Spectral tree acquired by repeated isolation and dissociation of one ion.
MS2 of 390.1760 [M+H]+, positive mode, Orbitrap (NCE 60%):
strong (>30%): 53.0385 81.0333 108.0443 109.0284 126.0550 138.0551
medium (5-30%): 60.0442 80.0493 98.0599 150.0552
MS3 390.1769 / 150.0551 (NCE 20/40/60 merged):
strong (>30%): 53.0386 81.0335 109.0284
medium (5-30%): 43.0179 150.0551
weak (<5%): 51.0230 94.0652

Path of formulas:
C17H28NO9+, minus C9H20O7 gives C8H8NO2+
- State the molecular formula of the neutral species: C17H27NO9
- So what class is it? Organooxygen compounds / Carbohydrates and carbohydrate conjugates
- Resolved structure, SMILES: CC(=O)NC1C(OC(C)C)OC(COC(C)=O)C(OC(C)=O)C1OC(C)=O
